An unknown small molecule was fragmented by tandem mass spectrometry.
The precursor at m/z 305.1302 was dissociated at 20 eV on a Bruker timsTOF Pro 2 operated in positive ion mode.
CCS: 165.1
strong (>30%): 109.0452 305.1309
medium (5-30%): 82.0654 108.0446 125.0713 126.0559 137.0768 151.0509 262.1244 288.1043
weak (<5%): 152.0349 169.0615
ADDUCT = [M+H]+
PRECURSOR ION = C16H18FN2O3+
FORMULA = C16H17FN2O3
NAME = 3-(4-fluorophenyl)propyl 4-carbamoyl-1-methyl-1H-pyrrole-2-carboxylate
SMILES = Cn1cc(C(N)=O)cc1C(=O)OCCCc1ccc(F)cc1
